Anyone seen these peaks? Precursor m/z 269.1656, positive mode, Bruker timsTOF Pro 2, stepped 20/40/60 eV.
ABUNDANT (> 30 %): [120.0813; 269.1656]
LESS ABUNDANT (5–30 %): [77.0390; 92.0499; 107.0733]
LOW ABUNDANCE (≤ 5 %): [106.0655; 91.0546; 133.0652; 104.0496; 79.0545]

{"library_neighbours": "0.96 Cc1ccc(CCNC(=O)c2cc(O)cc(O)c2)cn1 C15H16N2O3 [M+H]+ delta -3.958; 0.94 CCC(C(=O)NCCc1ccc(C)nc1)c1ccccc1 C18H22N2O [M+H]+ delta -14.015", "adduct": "[M+H]+", "neutral_mass": "268.1576", "formula": "C17H20N2O", "precursor_ion": "C17H21N2O+", "fragments": "120.0813 C8H10N+, 107.0733 C7H9N+, 106.0655 C7H8N+, 92.0499 C6H6N+, 77.0390 C6H5+", "smiles": "CCc1ccc(C(=O)NCCc2ccc(C)nc2)cc1", "name": "4-ethyl-N-[2-(6-methylpyridin-3-yl)ethyl]benzamide"}
